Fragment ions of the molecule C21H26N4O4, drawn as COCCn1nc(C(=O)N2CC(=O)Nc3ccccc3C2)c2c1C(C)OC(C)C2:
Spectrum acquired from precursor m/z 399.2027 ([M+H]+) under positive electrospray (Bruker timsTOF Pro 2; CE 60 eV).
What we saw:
strong (>30%): 106.0663 [C7H8N+] 135.0561 [C7H7N2O+] 193.0979 [C10H13N2O2+] 237.1243 [C12H17N2O3+]
medium (5-30%): 77.0399 [C6H5+] 133.0767 [C8H9N2+] 149.0718 [C8H9N2O+] 161.0719 [C9H9N2O+] 179.0825 [C9H11N2O2+]
weak (<5%): 79.0556 [C6H7+] 80.0514 91.0552 [C7H7+]
CCS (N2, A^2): 195.1
